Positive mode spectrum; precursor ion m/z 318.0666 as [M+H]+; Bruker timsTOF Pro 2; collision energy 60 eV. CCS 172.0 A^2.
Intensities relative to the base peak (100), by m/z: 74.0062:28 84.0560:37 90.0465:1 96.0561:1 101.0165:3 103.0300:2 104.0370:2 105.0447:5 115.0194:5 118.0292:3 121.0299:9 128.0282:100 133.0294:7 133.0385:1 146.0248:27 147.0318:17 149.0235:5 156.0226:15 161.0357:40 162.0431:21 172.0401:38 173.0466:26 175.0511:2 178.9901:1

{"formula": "C13H11N5O3S", "smiles": "Cn1cnnc1SCc1nc(-c2ccc3c(c2)OCO3)no1"}
